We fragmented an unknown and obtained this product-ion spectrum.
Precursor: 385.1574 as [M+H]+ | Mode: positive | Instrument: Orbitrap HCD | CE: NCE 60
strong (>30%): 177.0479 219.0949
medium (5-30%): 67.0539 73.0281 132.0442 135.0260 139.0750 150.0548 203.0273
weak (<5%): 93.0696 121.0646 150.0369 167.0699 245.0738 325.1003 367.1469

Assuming [M+H]+, what neutral mass results? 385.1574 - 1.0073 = 384.1501 Da.
Considering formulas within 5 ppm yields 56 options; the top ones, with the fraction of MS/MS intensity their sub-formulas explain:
C15H25N6O2PS +1.0 ppm, 98%
C13H20N8O6 -1.2 ppm, 100%
C21H24N2O3S -1.7 ppm, 100%
Fragment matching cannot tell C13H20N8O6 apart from C21H24N2O3S; the correct formula is C21H24N2O3S (-1.7 ppm, RDBE 11).
With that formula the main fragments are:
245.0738 C13H13N2OS+, loss of C8H12O2
219.0949 C12H15N2S+, loss of C9H10O3
203.0273 C10H7N2OS+, loss of C11H18O2
177.0479 C9H9N2S+, loss of C12H16O3
167.0699 C9H11O3+, loss of C12H14N2S
150.0548 C8H8NO2+, loss of C13H17NOS
139.0750 C8H11O2+, loss of C13H14N2OS
73.0281 C3H5O2+, loss of C18H20N2OS
67.0539 C5H7+, loss of C16H18N2O3S
Cleavage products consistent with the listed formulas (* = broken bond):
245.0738 *C(=O)Nc1nc(-c2ccc(C(C)C)cc2)cs1
219.0949 *Nc1nc(-c2ccc(C(C)C)cc2)cs1
203.0273 *C(=O)Nc1nc(-c2ccc(*)cc2)cs1
177.0479 *Nc1nc(-c2ccc(*)cc2)cs1
Candidate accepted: CC(C)c1ccc(-c2csc(NC(=O)C3C4CCC(C4)C3C(=O)O)n2)cc1, C21H24N2O3S.
